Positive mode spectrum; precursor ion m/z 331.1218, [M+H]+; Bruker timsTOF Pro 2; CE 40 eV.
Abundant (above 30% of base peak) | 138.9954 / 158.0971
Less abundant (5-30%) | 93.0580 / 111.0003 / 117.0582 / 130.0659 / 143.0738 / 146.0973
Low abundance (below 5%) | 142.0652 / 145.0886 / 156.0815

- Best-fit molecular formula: C18H19ClN2O2
- What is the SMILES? C1CN(C(=O)c2cccc(Cl)c2)CCC1(O)Cc1ccccn1
- Proper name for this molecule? 1-(3-chlorobenzoyl)-4-[(pyridin-2-yl)methyl]piperidin-4-ol
